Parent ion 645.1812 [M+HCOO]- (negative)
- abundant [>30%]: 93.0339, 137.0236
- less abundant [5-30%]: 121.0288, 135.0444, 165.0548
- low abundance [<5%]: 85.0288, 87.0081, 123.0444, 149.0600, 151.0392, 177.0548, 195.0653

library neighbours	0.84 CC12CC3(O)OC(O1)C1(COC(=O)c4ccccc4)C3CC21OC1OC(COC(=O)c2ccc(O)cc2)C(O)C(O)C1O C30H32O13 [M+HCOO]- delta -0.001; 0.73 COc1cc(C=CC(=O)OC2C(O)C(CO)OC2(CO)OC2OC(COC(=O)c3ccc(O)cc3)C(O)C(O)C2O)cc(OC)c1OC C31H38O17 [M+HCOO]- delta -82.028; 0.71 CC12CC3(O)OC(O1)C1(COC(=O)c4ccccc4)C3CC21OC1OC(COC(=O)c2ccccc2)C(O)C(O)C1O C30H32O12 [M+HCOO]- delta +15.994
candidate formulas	C24H39ClFN2O8PS (-1.2 ppm), C30H32O13 (-2.2 ppm), C26H33F5O8S (+2.3 ppm); 424 CHNOPSFCl formulas within 5 ppm
formula	C30H32O13
fragments	165.0548 C9H9O3-; 137.0236 C7H5O3-; 135.0444 C8H7O2-; 121.0288 C7H5O2-; 93.0339 C6H5O-
class	Prenol lipids
np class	Terpenoids / Monoterpenoids / Pinane monoterpenoids
groups	ester, phenol, alcohol, glycoside, benzene ring
name	Benzoyloxypaeoniflorin
smiles	CC12CC3(O)OC(O1)C1(COC(=O)c4ccc(O)cc4)C3CC21OC1OC(COC(=O)c2ccccc2)C(O)C(O)C1O
main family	Paeoniaceae
instrument	Orbitrap ID-X
collision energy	NCE 60
